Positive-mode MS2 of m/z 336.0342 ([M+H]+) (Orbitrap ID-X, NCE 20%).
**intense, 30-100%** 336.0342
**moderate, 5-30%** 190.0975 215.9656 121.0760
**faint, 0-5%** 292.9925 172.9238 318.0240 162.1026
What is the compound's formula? C14H14BrN3O2. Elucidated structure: O=C(c1ccc(Br)o1)N1CCN(c2ccccn2)CC1.
